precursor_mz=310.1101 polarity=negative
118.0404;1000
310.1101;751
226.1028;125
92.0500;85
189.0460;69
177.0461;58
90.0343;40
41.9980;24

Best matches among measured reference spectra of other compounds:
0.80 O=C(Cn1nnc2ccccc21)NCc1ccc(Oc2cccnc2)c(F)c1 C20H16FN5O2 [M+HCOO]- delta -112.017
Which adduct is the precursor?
[M-H]-
Candidate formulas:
C12H19F2NO6 (-2.1 ppm), C16H14FN5O (-2.8 ppm), C11H17N7O2S (+3.0 ppm), C8H16ClF2N9 (-3.7 ppm), C10H19ClF5N3 (-4.5 ppm); 19 CHNOPSFCl formulas within 5 ppm
Formula:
C16H14FN5O
Identify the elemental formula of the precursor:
C16H13FN5O-
Fragmentation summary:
118.0404 C6H4N3-
Write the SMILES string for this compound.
CC(=NNC(=O)Cn1nc2ccccc2n1)c1ccc(F)cc1
Which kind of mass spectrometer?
Orbitrap ID-X
Collision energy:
merged NCE 20/30/60
